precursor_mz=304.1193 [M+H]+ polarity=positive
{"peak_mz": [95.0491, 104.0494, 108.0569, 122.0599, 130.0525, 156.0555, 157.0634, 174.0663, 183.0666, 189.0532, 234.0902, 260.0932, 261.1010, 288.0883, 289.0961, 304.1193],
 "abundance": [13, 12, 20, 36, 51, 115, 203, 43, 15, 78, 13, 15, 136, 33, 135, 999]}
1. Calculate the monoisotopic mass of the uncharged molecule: 303.1120
2. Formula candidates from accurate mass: C17H13N5O (0.0 ppm), C9H14F5N5O (+0.6 ppm), C13H18FNO6 (+0.7 ppm), C9H15ClFN9 (-0.9 ppm); 18 CHNOPSFCl formulas within 5 ppm
3. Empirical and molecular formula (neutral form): C17H13N5O
4. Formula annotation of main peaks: 289.0961 C16H11N5O+; 288.0883 C16H10N5O+
5. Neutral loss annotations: CH3 (a methyl radical) to 289.0961
6. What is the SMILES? c1ccc(-c2ccnc3nc(-c4ccc(OC)cc4)nn23)cn1
7. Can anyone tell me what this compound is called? 2-(4-methoxyphenyl)-7-(pyridin-3-yl)[1,2,4]triazolo[1,5-a]pyrimidine
8. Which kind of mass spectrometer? Orbitrap ID-X
9. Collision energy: stepped or merged NCE 20/60
